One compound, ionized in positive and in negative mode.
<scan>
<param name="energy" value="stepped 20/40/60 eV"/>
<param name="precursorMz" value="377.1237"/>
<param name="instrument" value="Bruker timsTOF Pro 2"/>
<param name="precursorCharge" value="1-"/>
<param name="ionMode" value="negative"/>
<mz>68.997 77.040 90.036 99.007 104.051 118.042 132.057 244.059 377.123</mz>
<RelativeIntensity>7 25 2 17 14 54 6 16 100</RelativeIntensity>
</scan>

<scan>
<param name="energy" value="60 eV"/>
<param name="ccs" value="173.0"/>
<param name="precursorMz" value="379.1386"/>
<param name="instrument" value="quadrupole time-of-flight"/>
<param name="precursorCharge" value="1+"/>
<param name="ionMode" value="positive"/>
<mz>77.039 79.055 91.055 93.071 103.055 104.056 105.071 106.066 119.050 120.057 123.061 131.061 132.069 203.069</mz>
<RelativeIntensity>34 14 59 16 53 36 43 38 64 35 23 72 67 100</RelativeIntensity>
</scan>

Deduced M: 378.1310 from 377.1237 as [M-H]-, 378.1313 from 379.1386 as [M+H]+.
Q: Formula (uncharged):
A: C18H17F3N4O2
Q: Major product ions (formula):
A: from the [M-H]- precursor, 244.059 C11H9F3NO2-; 118.042 C6H4N3-; 104.051 C7H6N-; 99.007 C2H2F3O-; 77.040 C3H6FO-
Q: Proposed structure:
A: O=C(Cn1nnc2ccccc21)NCc1ccc(COCC(F)(F)F)cc1
